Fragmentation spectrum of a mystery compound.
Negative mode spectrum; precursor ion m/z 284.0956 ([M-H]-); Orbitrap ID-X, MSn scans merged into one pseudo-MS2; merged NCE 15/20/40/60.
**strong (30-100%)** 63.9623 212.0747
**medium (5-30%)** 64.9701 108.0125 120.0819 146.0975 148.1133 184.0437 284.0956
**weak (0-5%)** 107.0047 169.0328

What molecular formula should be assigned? C13H19NO4S. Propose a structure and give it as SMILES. CCN(CCC(=O)O)S(=O)(=O)c1ccc(C)c(C)c1.
